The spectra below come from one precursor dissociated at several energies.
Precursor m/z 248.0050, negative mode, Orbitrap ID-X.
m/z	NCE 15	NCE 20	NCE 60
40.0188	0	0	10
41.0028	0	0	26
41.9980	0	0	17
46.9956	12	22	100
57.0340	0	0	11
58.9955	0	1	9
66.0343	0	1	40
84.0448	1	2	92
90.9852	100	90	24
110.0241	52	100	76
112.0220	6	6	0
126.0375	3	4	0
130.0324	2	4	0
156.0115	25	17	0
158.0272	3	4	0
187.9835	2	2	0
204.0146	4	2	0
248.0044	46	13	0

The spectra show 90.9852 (C2H3O2S-) as the strongest signal at low energy, with 46.9956 (CH3S-) taking its place at high energy.
Adduct	[M-H]-
Formula	C8H11NO4S2
Smiles	O=C(O)CSCC(=O)NC1CCSC1=O
Name	Erdosteine
